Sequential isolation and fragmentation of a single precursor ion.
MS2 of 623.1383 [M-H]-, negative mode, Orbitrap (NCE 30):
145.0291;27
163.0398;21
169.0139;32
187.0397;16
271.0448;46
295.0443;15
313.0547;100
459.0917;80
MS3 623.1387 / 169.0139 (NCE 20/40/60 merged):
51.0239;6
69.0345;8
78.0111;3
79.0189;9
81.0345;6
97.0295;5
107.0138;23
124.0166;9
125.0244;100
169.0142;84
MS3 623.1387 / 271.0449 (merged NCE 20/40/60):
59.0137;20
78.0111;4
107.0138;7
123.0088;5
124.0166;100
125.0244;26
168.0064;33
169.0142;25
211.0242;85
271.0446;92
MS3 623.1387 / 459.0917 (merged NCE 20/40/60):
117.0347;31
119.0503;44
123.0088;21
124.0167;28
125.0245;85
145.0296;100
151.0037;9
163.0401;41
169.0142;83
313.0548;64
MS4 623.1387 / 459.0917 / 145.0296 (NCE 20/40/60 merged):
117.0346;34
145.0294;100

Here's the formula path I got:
C31H27O14-, minus C24H22O9 gives C7H5O5-
C31H27O14-, minus C20H16O6 gives C11H11O8-
C31H27O14-, minus C9H8O3 gives C22H19O11-, minus C13H14O9 gives C9H5O2-
Give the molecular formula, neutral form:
C31H28O14
Superclass/class:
Phenylpropanoids and polyketides > Tannins
What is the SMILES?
O=C(C=Cc1ccc(O)cc1)OCC1OC(OC(=O)c2cc(O)c(O)c(O)c2)C(OC(=O)C=Cc2ccc(O)cc2)C(O)C1O
